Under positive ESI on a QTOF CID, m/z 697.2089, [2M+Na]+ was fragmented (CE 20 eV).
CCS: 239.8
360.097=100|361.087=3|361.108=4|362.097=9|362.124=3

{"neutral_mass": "337.1096", "formula": "C15H19N3O4S"}
